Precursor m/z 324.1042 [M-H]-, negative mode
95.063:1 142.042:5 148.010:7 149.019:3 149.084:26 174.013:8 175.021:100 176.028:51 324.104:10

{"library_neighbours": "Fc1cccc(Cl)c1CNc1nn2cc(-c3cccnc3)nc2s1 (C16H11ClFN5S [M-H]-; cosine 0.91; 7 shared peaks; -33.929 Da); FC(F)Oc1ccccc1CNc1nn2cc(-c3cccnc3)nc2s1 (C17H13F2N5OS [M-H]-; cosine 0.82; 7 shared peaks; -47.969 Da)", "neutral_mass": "325.1110", "candidate_formulas": "C15H15N7S (+1.6 ppm), C11H23N3O4S2 (-4.7 ppm), C9H17F2N7O2S (-5.5 ppm), C9H20ClN7O2S (+8.3 ppm), C9H19F4N3O3S (+9.7 ppm); 53 CHNOPSFCl formulas within 10 ppm", "formula": "C15H15N7S", "smiles": "Cc1nn(C)cc1CNc1nn2cc(-c3cccnc3)nc2s1", "instrument": "Bruker timsTOF Pro 2", "collision_energy": "20/40/60 eV combined", "ccs": "184.7"}
